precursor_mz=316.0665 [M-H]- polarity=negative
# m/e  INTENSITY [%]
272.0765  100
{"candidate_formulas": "C13H16FNO5S (+1.4 ppm), C10H21Cl2N3O2S (+2.0 ppm), C19H9F2N3 (-8.4 ppm), C10H18Cl2FN3O3 (+9.0 ppm), C17H16FNS2 (+9.3 ppm); 57 CHNOPSFCl formulas within 10 ppm", "formula": "C13H16FNO5S", "fragments": "272.0765 C12H15FNO3S-", "neutral_losses": "CO2 (carbon dioxide) to 272.0765", "smiles": "Cc1ccc(S(=O)(=O)N2CCOCC2CC(=O)O)cc1F", "instrument": "Bruker timsTOF Pro 2", "collision_energy": "20 eV", "ccs": "168.5"}
